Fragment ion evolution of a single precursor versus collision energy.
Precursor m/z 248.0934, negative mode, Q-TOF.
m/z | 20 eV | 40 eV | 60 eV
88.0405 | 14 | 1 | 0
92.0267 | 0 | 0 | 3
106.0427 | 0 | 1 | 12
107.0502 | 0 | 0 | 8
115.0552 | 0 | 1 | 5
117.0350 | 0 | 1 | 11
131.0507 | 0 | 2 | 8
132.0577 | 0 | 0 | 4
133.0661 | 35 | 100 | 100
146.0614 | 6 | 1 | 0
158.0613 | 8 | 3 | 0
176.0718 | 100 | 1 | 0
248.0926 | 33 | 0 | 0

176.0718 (C10H10NO2-) dominates at low energy and 133.0661 (C9H9O-) at high energy.
adduct: [M-H]-
fragments: 176.0718 C10H10NO2-; 133.0661 C9H9O-; 117.0350 C8H5O-; 106.0427 C7H6O-; 88.0405 C3H6NO2-
formula: C13H15NO4
smiles: O=C(O)CCNC(=O)C1COc2ccccc2C1
name: 3-[(3,4-dihydro-2H-1-benzopyran-3-yl)formamido]propanoic acid
